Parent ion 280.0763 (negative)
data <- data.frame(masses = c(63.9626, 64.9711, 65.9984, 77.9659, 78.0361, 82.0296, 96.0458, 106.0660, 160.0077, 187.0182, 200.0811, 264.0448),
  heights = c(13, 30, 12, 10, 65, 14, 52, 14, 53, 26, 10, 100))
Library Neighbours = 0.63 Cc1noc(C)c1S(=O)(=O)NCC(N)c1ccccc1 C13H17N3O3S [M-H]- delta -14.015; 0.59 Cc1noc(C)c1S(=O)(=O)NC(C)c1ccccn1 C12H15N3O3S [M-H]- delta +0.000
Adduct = [M-H]-
Candidate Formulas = C12H15N3O3S (+0.6 ppm), C11H17ClFNO4 (+2.0 ppm), C8H17ClN5O2P (+9.7 ppm); 34 CHNOPSFCl formulas within 10 ppm
Formula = C12H15N3O3S
Precursor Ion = C12H14N3O3S-
Fragments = 264.0448 C11H10N3O3S-, 160.0077 C5H6NO3S-, 96.0458 C5H6NO-, 78.0361 C5H4N-, 64.9711 HO2S-
Smiles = c1(S(=O)(=O)NC(C)c2ccncc2)c(C)noc1C
Instrument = Bruker timsTOF Pro 2
Collision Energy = 40 eV
Ccs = 158.8
